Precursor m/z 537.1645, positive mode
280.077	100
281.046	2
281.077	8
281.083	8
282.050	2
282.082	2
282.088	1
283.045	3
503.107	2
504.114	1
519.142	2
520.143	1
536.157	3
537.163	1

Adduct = [2M+Na]+
Formula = C12H13F2NO3
Instrument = Bruker timsTOF Pro 2
Collision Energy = 20 eV
Ccs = 216.7
